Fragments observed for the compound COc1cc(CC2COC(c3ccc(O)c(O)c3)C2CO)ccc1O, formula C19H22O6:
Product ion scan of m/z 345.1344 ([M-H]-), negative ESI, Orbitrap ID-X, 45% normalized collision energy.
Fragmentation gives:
- large: 159.0452 / 160.0530 / 161.0608 / 178.0634 / 241.0499
- medium: 109.0296 / 122.0374 / 123.0452 / 131.0714 / 163.0401 / 175.0763 / 179.0713 / 189.0555 / 242.0576 / 299.0909 / 329.1014
